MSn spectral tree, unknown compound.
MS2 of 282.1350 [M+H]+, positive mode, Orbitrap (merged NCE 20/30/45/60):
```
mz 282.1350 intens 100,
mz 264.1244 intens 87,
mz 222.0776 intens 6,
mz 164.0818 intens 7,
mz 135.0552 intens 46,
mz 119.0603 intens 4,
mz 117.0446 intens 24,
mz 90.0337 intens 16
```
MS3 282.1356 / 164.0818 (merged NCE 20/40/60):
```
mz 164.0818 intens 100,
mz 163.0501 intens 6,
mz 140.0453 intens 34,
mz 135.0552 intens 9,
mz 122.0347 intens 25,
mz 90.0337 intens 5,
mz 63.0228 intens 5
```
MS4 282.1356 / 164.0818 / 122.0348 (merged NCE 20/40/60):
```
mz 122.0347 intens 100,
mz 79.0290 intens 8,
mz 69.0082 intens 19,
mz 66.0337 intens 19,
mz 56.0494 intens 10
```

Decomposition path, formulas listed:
C15H16N5O+, minus C7H6N2 gives C8H10N3O+, minus C3H6 gives C5H4N3O+
Question: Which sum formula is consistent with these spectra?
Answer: C15H15N5O
Question: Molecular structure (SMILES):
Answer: Cc1nc(C(=O)Nc2cc3n(n2)CCCC3)ccc1C#N
